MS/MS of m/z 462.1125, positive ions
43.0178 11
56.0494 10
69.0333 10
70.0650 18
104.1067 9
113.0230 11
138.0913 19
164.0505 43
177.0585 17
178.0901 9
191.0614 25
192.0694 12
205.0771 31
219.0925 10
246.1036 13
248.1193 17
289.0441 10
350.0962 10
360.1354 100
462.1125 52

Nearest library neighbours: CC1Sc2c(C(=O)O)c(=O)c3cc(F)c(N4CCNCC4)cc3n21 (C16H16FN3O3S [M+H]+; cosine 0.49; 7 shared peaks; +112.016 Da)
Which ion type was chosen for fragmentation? [M+H]+
Which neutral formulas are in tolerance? C21H20FN3O6S (-1.0 ppm), C26H16N5O2P (+2.3 ppm), C10H23ClF3N7O6S (-4.1 ppm), C26H20ClNO5 (+4.8 ppm); 160 CHNOPSFCl formulas within 5 ppm
Which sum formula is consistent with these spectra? C21H20FN3O6S
Annotated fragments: 360.1354 C18H19FN3O4+, 205.0771 C11H10FN2O+, 191.0614 C10H8FN2O+, 138.0913 C8H12NO+, 70.0650 C4H8N+
How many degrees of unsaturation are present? 13
Into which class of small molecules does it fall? Quinoline carboxylic acids
In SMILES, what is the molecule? Cc1oc(=O)oc1CN1CCN(c2cc3c(cc2F)c(=O)c(C(=O)O)c2n3C(C)S2)CC1
Which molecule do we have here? Prulifloxacin
MS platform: Orbitrap ID-X
CE: stepped or merged NCE 20/45/60
